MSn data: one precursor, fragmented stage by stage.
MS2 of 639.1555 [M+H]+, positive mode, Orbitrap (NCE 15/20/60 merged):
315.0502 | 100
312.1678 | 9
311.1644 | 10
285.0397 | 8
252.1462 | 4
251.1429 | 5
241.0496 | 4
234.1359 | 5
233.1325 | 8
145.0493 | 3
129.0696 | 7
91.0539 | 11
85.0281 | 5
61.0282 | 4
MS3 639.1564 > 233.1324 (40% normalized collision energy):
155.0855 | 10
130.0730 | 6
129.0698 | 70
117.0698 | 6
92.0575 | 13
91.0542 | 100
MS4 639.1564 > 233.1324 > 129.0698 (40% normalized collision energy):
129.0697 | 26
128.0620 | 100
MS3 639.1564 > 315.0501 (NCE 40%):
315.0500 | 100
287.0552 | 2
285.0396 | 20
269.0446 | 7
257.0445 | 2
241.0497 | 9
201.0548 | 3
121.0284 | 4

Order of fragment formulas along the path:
C28H31O17+ -(C12H20O10)-> C16H11O7+
Provide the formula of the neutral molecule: C28H30O17
Compound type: Flavonoid glycosides
What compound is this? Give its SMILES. O=c1c(OC2OC(CO)C(O)C(O)C2OC2OC(CO)C(O)C(O)C2O)c(-c2ccc(O)cc2)oc2cc3c(c(O)c12)OCO3
